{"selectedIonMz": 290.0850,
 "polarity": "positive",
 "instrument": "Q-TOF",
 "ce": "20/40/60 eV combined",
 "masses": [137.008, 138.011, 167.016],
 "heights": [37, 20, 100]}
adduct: [M+H-CH3OH]+
formula: C16H19NO4S
groups: amide; methoxy; furan; thiophene
smiles: COCC(NC(=O)c1cc2c(s1)CCOC2)c1ccc(C)o1
